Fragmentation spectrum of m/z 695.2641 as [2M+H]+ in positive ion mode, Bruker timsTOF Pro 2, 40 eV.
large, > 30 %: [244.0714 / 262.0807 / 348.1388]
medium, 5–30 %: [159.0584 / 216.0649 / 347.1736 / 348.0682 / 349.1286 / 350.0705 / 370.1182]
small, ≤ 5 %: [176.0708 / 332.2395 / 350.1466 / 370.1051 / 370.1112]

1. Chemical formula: C17H18FN3O4
2. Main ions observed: 244.0714 C12H10N3O3+
3. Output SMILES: Cc1c(C(=O)OCC2CC(F)C2)nnn1-c1ccc2c(c1)OCCO2
4. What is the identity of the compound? (3-fluorocyclobutyl)methyl 1-(2,3-dihydro-1,4-benzodioxin-6-yl)-5-methyl-1H-1,2,3-triazole-4-carboxylate
